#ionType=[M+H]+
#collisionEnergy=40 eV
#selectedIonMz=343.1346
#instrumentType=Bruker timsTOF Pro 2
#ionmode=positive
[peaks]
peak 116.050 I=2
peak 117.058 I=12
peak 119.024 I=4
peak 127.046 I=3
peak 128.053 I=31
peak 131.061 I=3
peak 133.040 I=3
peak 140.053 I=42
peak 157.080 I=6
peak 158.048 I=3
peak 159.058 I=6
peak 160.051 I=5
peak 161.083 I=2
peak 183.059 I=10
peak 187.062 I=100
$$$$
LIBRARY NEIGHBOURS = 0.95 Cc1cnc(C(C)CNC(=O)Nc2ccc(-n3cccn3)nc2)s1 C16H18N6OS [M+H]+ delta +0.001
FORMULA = C16H18N6OS
PRECURSOR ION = C16H19N6OS+
FRAGMENTS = 187.062 C9H7N4O+; 183.059 C8H11N2OS+; 157.080 C7H13N2S+; 140.053 C7H10NS+; 128.053 C6H10NS+; 127.046 C6H9NS+; 119.024 C6H3N2O+
SMILES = Cc1csc(C(C)CNC(=O)Nc2ccc(-n3cccn3)nc2)n1
